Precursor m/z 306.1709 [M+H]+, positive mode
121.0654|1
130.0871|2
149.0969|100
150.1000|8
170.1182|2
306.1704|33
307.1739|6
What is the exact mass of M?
305.1627
Q: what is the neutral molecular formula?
C17H23NO4
Precursor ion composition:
C17H24NO4+
Which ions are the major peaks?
149.0969 C10H13O+
Ring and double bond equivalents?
7
Detected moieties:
carboxylic acid, amide, methoxy, benzene ring, piperidine
Structural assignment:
COc1ccc(C(C)(C)C(=O)N2CCC(C(=O)O)CC2)cc1
Which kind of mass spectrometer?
Bruker timsTOF Pro 2
Which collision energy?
20 eV
CCS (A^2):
171.8
